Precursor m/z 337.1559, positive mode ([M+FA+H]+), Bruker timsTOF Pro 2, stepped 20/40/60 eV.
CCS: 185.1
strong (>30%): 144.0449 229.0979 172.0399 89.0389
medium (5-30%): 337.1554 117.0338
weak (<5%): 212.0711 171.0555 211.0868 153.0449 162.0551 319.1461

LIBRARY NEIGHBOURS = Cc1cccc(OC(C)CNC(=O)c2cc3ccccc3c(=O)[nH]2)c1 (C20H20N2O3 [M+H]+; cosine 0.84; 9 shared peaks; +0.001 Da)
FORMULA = C16H19FN2O2
NAME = [(2S,4S)-4-fluoro-1-{[5-(4-methylphenyl)-1,3-oxazol-2-yl]methyl}pyrrolidin-2-yl]methanol
SMILES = C1C(F)CN(Cc2ncc(-c3ccc(C)cc3)o2)C1CO
